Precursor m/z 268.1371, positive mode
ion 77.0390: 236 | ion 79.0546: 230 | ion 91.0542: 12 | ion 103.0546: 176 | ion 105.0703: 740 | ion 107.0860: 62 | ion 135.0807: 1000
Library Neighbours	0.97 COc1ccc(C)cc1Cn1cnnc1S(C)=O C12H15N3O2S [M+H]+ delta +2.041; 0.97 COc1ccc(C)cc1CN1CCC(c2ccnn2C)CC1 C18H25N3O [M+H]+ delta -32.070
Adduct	[M+H]+
Formula	C14H21NO2S
Precursor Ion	C14H22NO2S+
Fragments	135.0807 C9H11O+; 105.0703 C8H9+; 103.0546 C8H7+; 79.0546 C6H7+; 77.0390 C6H5+
Diagnostic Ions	77.0390 = phenyl
Smiles	COc1ccc(C)cc1CSCC(=O)NC(C)C
Name	2-{[(2-methoxy-5-methylphenyl)methyl]sulfanyl}-N-(propan-2-yl)acetamide
Instrument	Bruker timsTOF Pro 2
Collision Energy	20/40/60 eV combined
Ccs	162.0
